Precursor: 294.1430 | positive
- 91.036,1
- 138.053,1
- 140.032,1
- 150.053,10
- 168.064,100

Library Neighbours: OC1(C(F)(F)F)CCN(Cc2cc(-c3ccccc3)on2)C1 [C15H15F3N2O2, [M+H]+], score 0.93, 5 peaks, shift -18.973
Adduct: [M+H]+
Formula: C12H18F3N3O2
Smiles: FC(F)(F)C1(O)CCN(Cc2nc(C(C)(C)C)no2)C1
Instrument: Bruker timsTOF Pro 2
Collision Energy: 40 eV
Ccs: 168.2
